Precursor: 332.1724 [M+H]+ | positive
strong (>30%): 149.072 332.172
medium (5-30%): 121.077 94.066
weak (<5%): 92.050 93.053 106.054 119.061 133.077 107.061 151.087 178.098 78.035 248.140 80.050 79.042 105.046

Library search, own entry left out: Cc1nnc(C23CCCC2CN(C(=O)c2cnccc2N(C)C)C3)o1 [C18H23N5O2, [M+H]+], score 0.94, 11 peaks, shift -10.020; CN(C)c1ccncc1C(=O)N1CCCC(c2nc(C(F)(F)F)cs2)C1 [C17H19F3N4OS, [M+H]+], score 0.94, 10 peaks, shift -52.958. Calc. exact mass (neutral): 331.1644. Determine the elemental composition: C16H21N5O3. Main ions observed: 149.072 C8H9N2O+, 121.077 C7H9N2+, 92.050 C6H6N+. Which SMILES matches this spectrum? Cc1noc(C2CN(C(=O)c3cnccc3N(C)C)CC(C)O2)n1. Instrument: Bruker timsTOF Pro 2. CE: 20/40/60 eV combined. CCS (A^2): 181.2.
